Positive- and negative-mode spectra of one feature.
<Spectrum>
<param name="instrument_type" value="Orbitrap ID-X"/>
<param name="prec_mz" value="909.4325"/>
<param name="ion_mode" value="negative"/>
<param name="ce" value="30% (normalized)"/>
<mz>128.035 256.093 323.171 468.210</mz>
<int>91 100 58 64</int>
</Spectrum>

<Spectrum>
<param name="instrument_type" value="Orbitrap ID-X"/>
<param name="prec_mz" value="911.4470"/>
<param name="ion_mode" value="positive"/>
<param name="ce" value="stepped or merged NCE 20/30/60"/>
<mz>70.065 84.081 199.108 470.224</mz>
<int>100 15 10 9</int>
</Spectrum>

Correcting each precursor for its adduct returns 910.4398 from 909.4325 as [M-H]-; 910.4397 from 911.4470 as [M+H]+.
formula: C39H62N10O15
fragments: from the [M-H]- precursor, 468.210 C20H30N5O8-; 256.093 C10H14N3O5-; 128.035 C5H6NO3-
smiles: CC(=O)NC(CCCCN)C(=O)N1CCCC1C(=O)NC(CO)C(=O)NC(CO)C(=O)N1CCCC1C(=O)N1CCCC1C(=O)NC(CCC(=O)O)C(=O)NC(CCC(N)=O)C(=O)O
